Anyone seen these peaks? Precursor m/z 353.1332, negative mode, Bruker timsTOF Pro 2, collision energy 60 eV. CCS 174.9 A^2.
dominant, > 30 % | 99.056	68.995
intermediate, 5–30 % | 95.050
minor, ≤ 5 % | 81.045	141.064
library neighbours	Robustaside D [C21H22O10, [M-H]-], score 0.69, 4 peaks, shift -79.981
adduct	[M+HCOO]-
neutral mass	308.1348
formula	C13H19F3N2O3
fragments	99.056 C4H7N2O-; 95.050 C6H7O-; 81.045 C4H5N2-; 68.995 CF3-
rdbe	4
smiles	CC(=O)N1CC(C(=O)N2CCCC(O)(C(F)(F)F)CC2)C1
